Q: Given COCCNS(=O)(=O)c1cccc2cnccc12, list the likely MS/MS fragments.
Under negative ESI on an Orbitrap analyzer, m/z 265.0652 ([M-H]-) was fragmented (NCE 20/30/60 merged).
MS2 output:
```text
[63.9617, 23]
[64.9695, 29]
[128.0495, 14]
[167.0606, 8]
[169.0759, 40]
[201.1016, 25]
[265.0632, 100]
```
